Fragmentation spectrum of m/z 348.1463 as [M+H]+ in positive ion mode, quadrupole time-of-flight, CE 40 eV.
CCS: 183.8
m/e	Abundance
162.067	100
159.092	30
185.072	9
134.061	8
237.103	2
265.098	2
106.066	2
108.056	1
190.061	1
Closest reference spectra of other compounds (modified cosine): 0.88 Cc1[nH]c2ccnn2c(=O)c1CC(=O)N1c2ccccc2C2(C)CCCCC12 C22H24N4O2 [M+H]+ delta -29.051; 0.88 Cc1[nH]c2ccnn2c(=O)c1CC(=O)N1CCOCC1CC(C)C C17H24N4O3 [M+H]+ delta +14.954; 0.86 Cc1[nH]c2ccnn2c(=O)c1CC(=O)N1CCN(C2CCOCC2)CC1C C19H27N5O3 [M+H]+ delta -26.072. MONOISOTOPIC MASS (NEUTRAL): 347.1382. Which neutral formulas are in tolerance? C19H17N5O2 (+2.3 ppm), C12H26FNO7S (-6.8 ppm), C10H20F3N5O5 (-7.6 ppm); 63 CHNOPSFCl formulas within 10 ppm. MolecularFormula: C19H17N5O2. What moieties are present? amide, benzene ring, pyridine, pyrazole, pyrimidine. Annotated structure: Cc1[nH]c2ccnn2c(=O)c1CC(=O)Nc1ccc(C)c2ncccc12.
